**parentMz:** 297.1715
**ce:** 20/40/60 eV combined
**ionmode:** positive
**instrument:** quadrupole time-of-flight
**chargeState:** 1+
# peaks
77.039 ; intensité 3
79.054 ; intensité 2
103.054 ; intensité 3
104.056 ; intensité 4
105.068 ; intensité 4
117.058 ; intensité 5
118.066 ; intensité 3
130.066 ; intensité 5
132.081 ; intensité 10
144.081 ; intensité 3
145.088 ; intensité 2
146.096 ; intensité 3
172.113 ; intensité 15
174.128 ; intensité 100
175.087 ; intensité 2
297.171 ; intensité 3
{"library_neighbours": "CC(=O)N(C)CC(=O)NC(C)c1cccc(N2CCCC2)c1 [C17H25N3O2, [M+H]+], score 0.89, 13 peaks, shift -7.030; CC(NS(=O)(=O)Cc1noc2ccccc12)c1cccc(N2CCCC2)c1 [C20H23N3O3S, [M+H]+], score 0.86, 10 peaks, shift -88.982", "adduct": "[M+H]+", "candidate_formulas": "C17H20N4O (+1.7 ppm), C11H22F2N4O3 (-6.0 ppm), C12H20F4N4 (+6.1 ppm), C14H26F2O2S (+7.0 ppm); 20 CHNOPSFCl formulas within 10 ppm", "formula": "C17H20N4O", "fragments": "174.128 C12H16N+, 172.113 C12H14N+, 132.081 C9H10N+, 130.066 C9H8N+, 117.058 C8H7N+", "diagnostic_ions": "77.039 = phenyl", "groups": "amide; aniline nitrogen; benzene ring; pyrrolidine", "smiles": "CC(NC(=O)c1cnccn1)c1cccc(N2CCCC2)c1"}
